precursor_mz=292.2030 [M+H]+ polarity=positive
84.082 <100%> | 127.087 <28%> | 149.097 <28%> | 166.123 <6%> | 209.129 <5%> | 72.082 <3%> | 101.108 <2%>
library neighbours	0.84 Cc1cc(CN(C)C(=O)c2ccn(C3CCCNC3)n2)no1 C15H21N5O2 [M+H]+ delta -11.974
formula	C16H25N3O2
precursor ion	C16H26N3O2+
fragments	209.129 C11H17N2O2+, 166.123 C10H16NO+, 149.097 C10H13O+, 127.087 C6H11N2O+, 84.082 C5H10N+
rdbe	6
smiles	Cc1cc(CCNC(=O)NCCC2(N)CC2)cc(C)c1O
instrument	Bruker timsTOF Pro 2
collision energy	20 eV
ccs	165.6
